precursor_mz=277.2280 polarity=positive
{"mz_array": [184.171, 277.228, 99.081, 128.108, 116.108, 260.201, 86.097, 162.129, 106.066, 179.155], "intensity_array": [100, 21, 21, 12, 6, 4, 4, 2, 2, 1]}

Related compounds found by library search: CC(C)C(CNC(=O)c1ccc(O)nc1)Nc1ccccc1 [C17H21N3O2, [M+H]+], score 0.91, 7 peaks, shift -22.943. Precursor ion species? [M+H]+. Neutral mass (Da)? 276.2202. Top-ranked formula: C17H28N2O. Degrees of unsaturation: 5. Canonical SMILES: O=C(CC(C)(C)C)NCC(Nc1ccccc1)C(C)C. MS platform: Bruker timsTOF Pro 2. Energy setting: 20 eV. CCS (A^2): 171.4.
